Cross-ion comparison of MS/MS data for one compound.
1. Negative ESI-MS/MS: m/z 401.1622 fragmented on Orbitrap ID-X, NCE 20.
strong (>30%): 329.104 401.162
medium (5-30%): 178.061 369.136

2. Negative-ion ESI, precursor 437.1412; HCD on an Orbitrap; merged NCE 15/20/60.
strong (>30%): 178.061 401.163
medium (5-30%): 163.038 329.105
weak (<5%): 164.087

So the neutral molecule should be 402.1695 from 401.1622 as [M-H]-, 402.1718 from 437.1412 as [M+Cl]-.
- Best-fit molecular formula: C20H23FN4O4
- Which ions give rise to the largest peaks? from the [M+Cl]- precursor, 401.163 C20H22FN4O4-; 178.061 C8H8N3O2-
- What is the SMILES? COCCCn1c(C(=O)Nc2ccc(C)c(F)c2)cc2c(=O)n(C)c(=O)n(C)c21
